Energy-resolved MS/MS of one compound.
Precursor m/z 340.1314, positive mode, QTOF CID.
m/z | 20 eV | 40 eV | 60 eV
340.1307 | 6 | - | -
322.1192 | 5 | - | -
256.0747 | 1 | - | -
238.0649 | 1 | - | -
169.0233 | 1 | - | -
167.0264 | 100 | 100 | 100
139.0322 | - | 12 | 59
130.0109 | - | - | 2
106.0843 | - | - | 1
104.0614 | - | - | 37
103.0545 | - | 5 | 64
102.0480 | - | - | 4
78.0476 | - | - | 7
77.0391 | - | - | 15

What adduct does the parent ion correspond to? [M+H]+
Identify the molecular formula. C17H22ClNO4
Which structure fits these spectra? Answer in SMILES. C1CC(N(CCC(=O)O)C(=O)c2cc(C)c(C)cc2Cl)CCO1
